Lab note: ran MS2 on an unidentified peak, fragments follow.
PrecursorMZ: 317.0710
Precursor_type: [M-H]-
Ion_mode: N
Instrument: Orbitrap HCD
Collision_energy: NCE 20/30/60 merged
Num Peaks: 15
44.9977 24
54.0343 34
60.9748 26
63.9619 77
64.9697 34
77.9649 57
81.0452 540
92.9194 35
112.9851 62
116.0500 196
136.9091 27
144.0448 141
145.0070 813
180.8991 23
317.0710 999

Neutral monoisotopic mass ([M-H]-): 317.0710 + 1.0073 = 318.0783 Da
Mass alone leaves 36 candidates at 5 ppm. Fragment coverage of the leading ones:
C13H16ClFN2O4 0.0 ppm, 84%
C12H16FN2O5P +0.6 ppm, 84%
C14H14N4O3S -1.2 ppm, 93%
C7H20ClN6O2PS -3.7 ppm, 93%
C11H15FN4O4S -4.8 ppm, 93%
Rather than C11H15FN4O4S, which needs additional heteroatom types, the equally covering C14H14N4O3S is selected (-1.2 ppm, RDBE 10).
The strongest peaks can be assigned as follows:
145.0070 C4H5N2O2S-, loss of C10H8N2O
116.0500 C8H6N-, loss of C6H7N3O3S
81.0452 C4H5N2-, loss of C10H8N2O3S
77.9649 NO2S-, loss of C14H13N3O
64.9697 HO2S-, loss of C14H12N4O
63.9619 O2S-, loss of C14H13N4O
Suggested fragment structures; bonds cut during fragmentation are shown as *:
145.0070 *S(=O)(=O)c1cnn(C)c1
81.0452 *c1cnn(C)c1
77.9649 *NS(*)(=O)=O
Answer: C14H14N4O3S, Cn1cc(S(=O)(=O)NCc2cccnc2-c2ccco2)cn1
